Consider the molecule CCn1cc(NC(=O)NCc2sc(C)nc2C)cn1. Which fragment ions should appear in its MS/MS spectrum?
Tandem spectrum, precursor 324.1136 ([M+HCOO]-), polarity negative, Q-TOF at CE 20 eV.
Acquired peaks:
[110.0703,0.051]; [112.0215,0.074]; [126.0013,0.249]; [141.0489,0.132]; [167.0278,0.129]; [278.1074,1.000].
CCS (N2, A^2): 191.2
